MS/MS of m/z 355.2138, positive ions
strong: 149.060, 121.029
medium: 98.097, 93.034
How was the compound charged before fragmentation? [M+H]+. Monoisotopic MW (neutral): 354.2056. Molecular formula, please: C20H26N4O2. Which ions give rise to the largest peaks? 149.060 C9H9O2+; 121.029 C7H5O2+; 98.097 C6H12N+; 93.034 C6H5O+. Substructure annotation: amide, secondary amine, benzene ring, pyrimidine. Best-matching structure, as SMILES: CCOc1ccc(C(=O)N(Cc2cncnc2)C2CCCNCC2)cc1. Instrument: Bruker timsTOF Pro 2. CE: 40 eV. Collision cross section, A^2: 193.3.
